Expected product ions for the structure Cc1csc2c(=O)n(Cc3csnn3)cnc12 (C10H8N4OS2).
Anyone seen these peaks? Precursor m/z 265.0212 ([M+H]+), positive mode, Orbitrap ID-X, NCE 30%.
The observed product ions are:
strong [30-100%]: [167.027]
medium [5-30%]: [70.995 209.020]
weak [0-5%]: [151.032]
